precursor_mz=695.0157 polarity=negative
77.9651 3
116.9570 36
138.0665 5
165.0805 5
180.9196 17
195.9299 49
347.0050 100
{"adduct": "[2M-H]-", "formula": "C11H13ClN4O3S2", "fragments": "195.9299 C4H3ClNO2S2-; 180.9196 C4H2ClO2S2-; 138.0665 C6H8N3O-; 116.9570 C4H2ClS-; 77.9651 NO2S-", "smiles": "O=c1nc(C2CCN(S(=O)(=O)c3sccc3Cl)CC2)[nH][nH]1", "instrument": "Bruker timsTOF Pro 2", "collision_energy": "60 eV", "ccs": "233.7"}
